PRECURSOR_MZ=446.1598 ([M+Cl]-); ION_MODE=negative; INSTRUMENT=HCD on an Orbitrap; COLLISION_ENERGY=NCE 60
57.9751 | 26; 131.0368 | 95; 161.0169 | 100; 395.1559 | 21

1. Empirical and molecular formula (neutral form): C21H25N5O4
2. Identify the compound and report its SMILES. COc1ccc2cc(C(=O)NC3CCN(c4cn(C)c(=O)n(C)c4=O)CC3)[nH]c2c1
